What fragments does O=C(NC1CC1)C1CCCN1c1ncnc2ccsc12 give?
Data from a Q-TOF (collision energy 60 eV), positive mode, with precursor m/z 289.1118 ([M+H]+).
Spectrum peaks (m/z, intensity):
- [82.9826:2]
- [96.0031:3]
- [108.9985:15]
- [123.0142:7]
- [124.0100:10]
- [135.0019:13] [C6H3N2S+]
- [136.0095:73] [C6H4N2S+]
- [149.0173:4] [C7H5N2S+]
- [150.0254:51]
- [152.0285:3] [C6H6N3S+]
- [163.0329:3] [C8H7N2S+]
- [164.0287:6] [C7H6N3S+]
- [175.0329:3] [C9H7N2S+]
- [176.0281:100] [C8H6N3S+]
- [177.0363:23]
- [187.0332:3] [C10H7N2S+]
- [204.0597:6] [C10H10N3S+]
CCS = 164.5
